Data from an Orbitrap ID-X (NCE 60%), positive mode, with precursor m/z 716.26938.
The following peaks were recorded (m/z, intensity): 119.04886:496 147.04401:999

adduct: [M+NH4]+
formula: C39H38O12
groups: ester, phenol, alcohol, methoxy, benzene ring
smiles: COc1cc(C(O)C(COC(=O)C=Cc2ccc(O)cc2)Oc2c(OC)cc(C=CCOC(=O)C=Cc3ccc(O)cc3)cc2OC)ccc1O
name: Dadahol A
